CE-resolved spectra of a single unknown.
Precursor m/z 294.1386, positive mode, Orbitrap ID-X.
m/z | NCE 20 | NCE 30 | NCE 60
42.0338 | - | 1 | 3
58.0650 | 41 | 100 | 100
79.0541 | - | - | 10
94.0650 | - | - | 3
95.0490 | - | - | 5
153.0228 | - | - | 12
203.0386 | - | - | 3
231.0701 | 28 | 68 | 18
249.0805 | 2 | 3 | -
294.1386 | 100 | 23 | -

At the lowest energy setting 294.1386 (C13H20N5OS+) is the base peak; at the highest, 58.0650 (C3H8N+) is.
Adduct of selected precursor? [M+H]+
Label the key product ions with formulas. 231.0701 C11H11N4S+; 153.0228 C5H5N4S+; 58.0650 C3H8N+
Determine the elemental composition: C13H19N5OS
Annotated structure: CN(C)CC1(O)CCCN(c2ncnc3scnc23)C1
